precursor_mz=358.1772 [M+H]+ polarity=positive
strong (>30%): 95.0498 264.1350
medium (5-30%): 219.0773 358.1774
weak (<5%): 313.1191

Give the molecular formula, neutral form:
C19H23N3O4
Which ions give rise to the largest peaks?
313.1191 C17H17N2O4+, 264.1350 C13H18N3O3+, 219.0773 C11H11N2O3+, 95.0498 C6H7O+
Observed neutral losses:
C2H7N (dimethylamine or ethylamine) to 313.1191
Proposed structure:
Cc1ccc(CN(CCN(C)C)C(=O)c2ccc3c(c2)NC(=O)CO3)o1
Identify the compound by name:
N-[2-(dimethylamino)ethyl]-N-[(5-methylfuran-2-yl)methyl]-3-oxo-3,4-dihydro-2H-1,4-benzoxazine-6-carboxamide
Instrument:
Bruker timsTOF Pro 2
Which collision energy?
20 eV
CCS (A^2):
189.3
